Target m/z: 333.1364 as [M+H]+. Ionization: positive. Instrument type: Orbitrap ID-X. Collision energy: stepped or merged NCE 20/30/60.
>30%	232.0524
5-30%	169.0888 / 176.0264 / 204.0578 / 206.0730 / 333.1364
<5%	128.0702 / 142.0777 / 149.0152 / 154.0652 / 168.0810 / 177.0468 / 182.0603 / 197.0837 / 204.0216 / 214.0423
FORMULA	C18H21ClN2O2
SMILES	CCn1cc(-c2ccc(Cl)cc2)cc1C(=O)NCC1CCCO1
NAME	4-(4-CHLOROPHENYL)-1-ETHYL-N-[(OXOLAN-2-YL)METHYL]-1H-PYRROLE-2-CARBOXAMIDE
